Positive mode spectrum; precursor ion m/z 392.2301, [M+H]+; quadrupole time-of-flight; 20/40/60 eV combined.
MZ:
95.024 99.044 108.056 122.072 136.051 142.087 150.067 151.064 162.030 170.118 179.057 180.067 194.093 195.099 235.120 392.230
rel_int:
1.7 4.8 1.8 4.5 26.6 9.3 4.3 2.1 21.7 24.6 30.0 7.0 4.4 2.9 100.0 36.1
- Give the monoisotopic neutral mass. 391.2220
- Formula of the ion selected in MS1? C19H30N5O4+
- From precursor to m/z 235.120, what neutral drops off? C8H15NO2
- Chemical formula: C19H29N5O4
- Ring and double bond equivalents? 8
- Annotated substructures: ester, tertiary amine, piperidine, imidazole, pyrimidine
- Report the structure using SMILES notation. CCCCn1c(=O)[nH]c(=O)c2c1nc(CN1CCC(C(=O)OCC)CC1)n2C
- What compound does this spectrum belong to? ethyl 1-[(3-butyl-7-methyl-2,6-dioxo-2,3,6,7-tetrahydro-1H-purin-8-yl)methyl]piperidine-4-carboxylate
